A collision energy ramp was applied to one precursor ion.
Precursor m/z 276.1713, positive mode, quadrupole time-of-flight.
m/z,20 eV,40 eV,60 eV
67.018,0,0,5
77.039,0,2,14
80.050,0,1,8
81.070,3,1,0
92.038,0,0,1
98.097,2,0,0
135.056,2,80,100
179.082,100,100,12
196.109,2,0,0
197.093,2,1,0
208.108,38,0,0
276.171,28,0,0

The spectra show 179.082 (C9H11N2O2+) as the strongest signal at low energy, with 135.056 (C7H7N2O+) taking its place at high energy.
1. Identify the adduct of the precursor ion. [M+H]+
2. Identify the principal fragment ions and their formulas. 208.108 C10H14N3O2+; 179.082 C9H11N2O2+; 135.056 C7H7N2O+; 77.039 C6H5+
3. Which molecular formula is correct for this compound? C15H21N3O2
4. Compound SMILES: CC1=CCCN(C(=O)c2n[nH]c3c2CC(C)OC3C)C1
